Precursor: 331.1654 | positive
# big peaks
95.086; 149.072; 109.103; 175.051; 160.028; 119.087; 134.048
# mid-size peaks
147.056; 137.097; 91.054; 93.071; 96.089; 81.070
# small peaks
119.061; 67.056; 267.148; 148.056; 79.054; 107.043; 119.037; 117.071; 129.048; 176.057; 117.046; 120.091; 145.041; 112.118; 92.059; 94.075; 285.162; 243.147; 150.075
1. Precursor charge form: [M+H]+
2. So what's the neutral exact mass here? 330.1580
3. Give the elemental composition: C18H22N2O4
4. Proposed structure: C(#N)c1ccc(OC)c(NC(=O)CC2(C(=O)O)CCCCCC2)c1
5. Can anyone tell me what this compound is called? 1-{[(5-cyano-2-methoxyphenyl)carbamoyl]methyl}cycloheptane-1-carboxylic acid
6. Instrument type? Bruker timsTOF Pro 2
7. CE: 40 eV
8. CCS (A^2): 254.9
